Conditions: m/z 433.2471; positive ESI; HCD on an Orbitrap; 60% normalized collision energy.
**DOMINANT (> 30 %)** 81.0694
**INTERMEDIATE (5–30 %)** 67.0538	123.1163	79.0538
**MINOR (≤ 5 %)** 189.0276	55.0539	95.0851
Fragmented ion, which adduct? [M+H]+. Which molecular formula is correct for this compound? C22H32F4N2O2. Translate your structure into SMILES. CC(NC(=O)C(F)(F)C(F)(F)C(=O)NC(C)C1CC2CCC1C2)C1CC2CCC1C2.
